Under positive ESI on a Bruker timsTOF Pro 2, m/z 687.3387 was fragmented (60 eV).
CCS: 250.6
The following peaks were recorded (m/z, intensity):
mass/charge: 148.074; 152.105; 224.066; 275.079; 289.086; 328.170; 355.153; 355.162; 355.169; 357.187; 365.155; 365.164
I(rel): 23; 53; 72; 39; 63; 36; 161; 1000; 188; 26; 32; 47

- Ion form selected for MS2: [2M+Na]+
- What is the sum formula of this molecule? C18H24N2O4
- Best-matching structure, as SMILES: COc1cccc(C(=O)NCC(=O)NC2(C)CCOC2C2CC2)c1
